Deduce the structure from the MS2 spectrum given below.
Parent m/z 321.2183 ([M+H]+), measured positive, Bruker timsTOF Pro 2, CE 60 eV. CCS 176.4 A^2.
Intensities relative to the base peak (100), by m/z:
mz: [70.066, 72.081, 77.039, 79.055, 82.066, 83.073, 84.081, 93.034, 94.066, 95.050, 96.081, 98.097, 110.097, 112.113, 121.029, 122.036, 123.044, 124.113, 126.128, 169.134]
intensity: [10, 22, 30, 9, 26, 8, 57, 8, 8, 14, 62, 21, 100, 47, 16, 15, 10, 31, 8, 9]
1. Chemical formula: C18H28N2O3
2. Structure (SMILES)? C1CCC(CNC(=O)COc2ccccc2OCC)CN1CC
